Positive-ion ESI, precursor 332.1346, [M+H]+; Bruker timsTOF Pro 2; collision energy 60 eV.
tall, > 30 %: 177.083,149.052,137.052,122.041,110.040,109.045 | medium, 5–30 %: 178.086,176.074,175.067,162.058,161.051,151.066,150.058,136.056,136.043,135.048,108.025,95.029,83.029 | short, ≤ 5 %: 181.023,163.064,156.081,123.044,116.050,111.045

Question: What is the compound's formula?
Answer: C16H18FN5S
Question: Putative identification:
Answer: 1-ethyl-5-fluoro-2-({[5-methyl-4-(prop-2-en-1-yl)-4H-1,2,4-triazol-3-yl]sulfanyl}methyl)-1H-1,3-benzodiazole
Question: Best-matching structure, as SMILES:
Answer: C=CCn1c(C)nnc1SCc1nc2cc(F)ccc2n1CC
